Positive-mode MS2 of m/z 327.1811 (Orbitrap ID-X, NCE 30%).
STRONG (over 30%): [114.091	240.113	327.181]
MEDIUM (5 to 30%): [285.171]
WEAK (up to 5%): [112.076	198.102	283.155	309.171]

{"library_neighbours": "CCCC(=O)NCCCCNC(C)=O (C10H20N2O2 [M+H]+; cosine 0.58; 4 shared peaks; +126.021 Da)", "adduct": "[M+H]+", "neutral_mass": "326.1743", "candidate_formulas": "C18H30OS2 (0.0 ppm), C18H22N4O2 (-1.4 ppm), C12H28Cl2N6 (-4.4 ppm), C15H23FN4O3 (-4.9 ppm); 18 CHNOPSFCl formulas within 5 ppm", "formula": "C18H22N4O2", "fragments": "285.171 C16H21N4O+, 283.155 C16H19N4O+, 240.113 C14H14N3O+, 114.091 C6H12NO+", "smiles": "CC(=O)c1c(C)nn2c3ccccc3n(CCN3CCOCC3)c12"}
